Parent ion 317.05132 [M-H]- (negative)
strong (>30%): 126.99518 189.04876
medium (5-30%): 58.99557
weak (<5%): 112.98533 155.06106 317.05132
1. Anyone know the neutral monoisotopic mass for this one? 318.0594
2. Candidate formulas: C15H15N2O2PS (-1.9 ppm), C16H15ClN2OS (-2.4 ppm), C8H14Cl2F2N6O (+3.7 ppm), C11H18ClF2O4P (-4.2 ppm); 38 CHNOPSFCl formulas within 5 ppm
3. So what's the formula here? C16H15ClN2OS
4. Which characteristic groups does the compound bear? thioether; benzene ring; imidazole; aryl chloride
5. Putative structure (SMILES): Clc1ccc(OCCSCc2nc3ccccc3[nH]2)cc1
6. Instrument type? Orbitrap ID-X
7. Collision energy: NCE 15/20/60 merged
